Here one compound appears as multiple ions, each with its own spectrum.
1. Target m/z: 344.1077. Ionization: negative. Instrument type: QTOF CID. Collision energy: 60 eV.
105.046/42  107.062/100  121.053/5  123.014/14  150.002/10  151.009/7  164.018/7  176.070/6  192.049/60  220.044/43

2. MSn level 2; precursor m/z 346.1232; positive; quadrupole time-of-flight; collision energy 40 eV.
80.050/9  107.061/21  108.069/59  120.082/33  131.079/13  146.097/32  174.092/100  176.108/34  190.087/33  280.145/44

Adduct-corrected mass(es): 345.1150 from 344.1077 as [M-H]-; 345.1159 from 346.1232 as [M+H]+.
Molecular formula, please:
C17H19N3O3S
Which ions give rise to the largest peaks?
from the [M-H]- precursor, 220.044 C11H10NO2S-; 192.049 C10H10NOS-; 150.002 C7H4NOS-; 107.062 C6H7N2-; 105.046 C6H5N2-
Structure, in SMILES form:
Cc1ccc(NS(=O)(=O)c2ccc(N3CCCC3=O)cc2C)nc1
Which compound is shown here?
2-methyl-N-(5-methylpyridin-2-yl)-4-(2-oxopyrrolidin-1-yl)benzene-1-sulfonamide
